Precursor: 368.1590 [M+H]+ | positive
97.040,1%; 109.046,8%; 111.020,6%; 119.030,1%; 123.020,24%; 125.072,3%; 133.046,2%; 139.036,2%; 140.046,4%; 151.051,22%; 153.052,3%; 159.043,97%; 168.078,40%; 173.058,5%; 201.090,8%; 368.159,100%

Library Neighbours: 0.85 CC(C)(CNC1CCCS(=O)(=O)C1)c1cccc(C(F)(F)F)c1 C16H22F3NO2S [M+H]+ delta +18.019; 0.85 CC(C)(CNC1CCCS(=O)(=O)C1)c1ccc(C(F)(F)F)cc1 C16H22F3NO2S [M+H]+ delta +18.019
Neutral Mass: 367.1508
Candidate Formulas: C18H20F3N3O2 (+2.6 ppm), C17H28ClF2NOS (-8.4 ppm), C17H26N3O2PS (+9.2 ppm); 77 CHNOPSFCl formulas within 10 ppm
Formula: C18H20F3N3O2
Fragments: 168.078 C7H10N3O2+, 159.043 C8H6F3+, 123.020 C5H3N2O2+
Groups: amide; benzene ring; pyrazole; trifluoromethyl
Smiles: C(C)(C)C(NC(=O)c1cnn2c1OCCC2)c1cccc(C(F)(F)F)c1
Instrument: Bruker timsTOF Pro 2
Collision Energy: 20/40/60 eV combined
Ccs: 185.8
